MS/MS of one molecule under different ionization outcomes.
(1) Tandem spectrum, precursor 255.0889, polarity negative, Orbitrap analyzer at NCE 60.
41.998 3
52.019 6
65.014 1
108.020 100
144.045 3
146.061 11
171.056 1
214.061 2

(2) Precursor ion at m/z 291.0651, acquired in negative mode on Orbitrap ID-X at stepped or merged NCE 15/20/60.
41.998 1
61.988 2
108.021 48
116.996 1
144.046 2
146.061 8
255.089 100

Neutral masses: 256.0962 from 255.0889 as [M-H]-; 256.0957 from 291.0651 as [M+Cl]-.
Q: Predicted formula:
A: C13H12N4O2
Q: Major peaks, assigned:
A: from the [M-H]- precursor, 146.061 C9H8NO-, 108.020 C4H2N3O-, 52.019 C3H2N-, 41.998 CNO-
Q: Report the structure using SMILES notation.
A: O=C1CCc2cc(C(=O)Nc3ccn[nH]3)ccc2N1
